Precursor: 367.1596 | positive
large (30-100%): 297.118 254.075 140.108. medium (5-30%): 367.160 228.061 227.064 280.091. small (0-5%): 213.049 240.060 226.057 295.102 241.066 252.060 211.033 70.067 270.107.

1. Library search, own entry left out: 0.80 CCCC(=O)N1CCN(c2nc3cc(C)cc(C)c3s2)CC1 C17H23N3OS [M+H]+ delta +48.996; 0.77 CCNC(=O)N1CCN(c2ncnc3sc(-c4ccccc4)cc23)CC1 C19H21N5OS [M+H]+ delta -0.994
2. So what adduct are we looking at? [M+H]+
3. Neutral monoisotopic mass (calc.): 366.1514
4. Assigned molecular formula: C20H22N4OS
5. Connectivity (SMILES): CC(C)C(=O)N1CCN(c2ncnc3sc(-c4ccccc4)cc23)CC1
6. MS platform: Bruker timsTOF Pro 2
7. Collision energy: 40 eV
8. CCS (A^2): 195.6
